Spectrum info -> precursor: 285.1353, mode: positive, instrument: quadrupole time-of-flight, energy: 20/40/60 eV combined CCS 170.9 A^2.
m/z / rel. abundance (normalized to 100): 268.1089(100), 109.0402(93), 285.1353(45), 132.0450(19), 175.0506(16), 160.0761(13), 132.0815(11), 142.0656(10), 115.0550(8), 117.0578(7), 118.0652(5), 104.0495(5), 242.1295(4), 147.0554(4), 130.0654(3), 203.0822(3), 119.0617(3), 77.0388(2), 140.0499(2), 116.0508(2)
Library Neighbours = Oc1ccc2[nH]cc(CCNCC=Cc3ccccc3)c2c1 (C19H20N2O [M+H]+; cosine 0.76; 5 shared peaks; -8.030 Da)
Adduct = [M+H]+
Candidate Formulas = C9H22Cl2N6 (-1.0 ppm), C15H16N4O2 (+2.5 ppm), C12H26ClO3P (-9.8 ppm); 25 CHNOPSFCl formulas within 10 ppm
Formula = C15H16N4O2
Precursor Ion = C15H17N4O2+
Neutral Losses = H3N (ammonia) to 268.1089
Rdbe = 10
Smiles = C1CCN(C(=O)c2ccnn2C)c2ccc(C(N)=O)cc21
Name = 1-(1-methyl-1H-pyrazole-5-carbonyl)-1,2,3,4-tetrahydroquinoline-6-carboxamide
